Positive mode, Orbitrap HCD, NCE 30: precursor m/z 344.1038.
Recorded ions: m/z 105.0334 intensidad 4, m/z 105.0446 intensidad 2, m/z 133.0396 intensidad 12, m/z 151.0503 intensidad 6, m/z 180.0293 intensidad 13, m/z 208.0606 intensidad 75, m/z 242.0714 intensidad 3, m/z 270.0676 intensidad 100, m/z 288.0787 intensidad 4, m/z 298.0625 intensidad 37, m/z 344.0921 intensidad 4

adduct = [M+H]+
candidate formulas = C13H19ClN5O2P (+0.1 ppm), C17H14FN3O4 (-0.9 ppm), C8H13F4N9S (+4.2 ppm); 45 CHNOPSFCl formulas within 5 ppm
formula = C17H14FN3O4
precursor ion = C17H15FN3O4+
fragments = 298.0625 C15H9FN3O3+, 288.0787 C14H11FN3O3+, 270.0676 C14H9FN3O2+
groups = ester, benzene ring, pyridine, aryl fluoride
smiles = CCOC(=O)Cn1cc(-c2nc(-c3ccccc3F)no2)ccc1=O
